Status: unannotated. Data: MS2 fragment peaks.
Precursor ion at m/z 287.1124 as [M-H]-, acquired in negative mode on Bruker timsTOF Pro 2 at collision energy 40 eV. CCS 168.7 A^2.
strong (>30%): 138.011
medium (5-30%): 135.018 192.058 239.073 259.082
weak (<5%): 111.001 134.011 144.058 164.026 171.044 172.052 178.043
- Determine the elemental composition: C12H15F3N4O
- Enter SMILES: C(F)(F)(F)c1[nH]cnc1C(=O)NC1CCN(C2CC2)C1
- Compound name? N-(1-cyclopropylpyrrolidin-3-yl)-5-(trifluoromethyl)-1H-imidazole-4-carboxamide
